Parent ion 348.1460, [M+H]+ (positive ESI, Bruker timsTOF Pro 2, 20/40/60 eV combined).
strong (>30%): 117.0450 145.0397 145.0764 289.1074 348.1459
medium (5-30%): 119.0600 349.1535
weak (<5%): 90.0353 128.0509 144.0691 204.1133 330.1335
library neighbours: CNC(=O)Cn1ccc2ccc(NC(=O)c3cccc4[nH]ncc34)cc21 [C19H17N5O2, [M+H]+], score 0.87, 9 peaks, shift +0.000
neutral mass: 347.1382
formula: C19H17N5O2
precursor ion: C19H18N5O2+
name: N-{1-[(methylcarbamoyl)methyl]-1H-indol-6-yl}-1H-1,3-benzodiazole-5-carboxamide
smiles: CNC(=O)Cn1ccc2ccc(NC(=O)c3ccc4[nH]cnc4c3)cc21
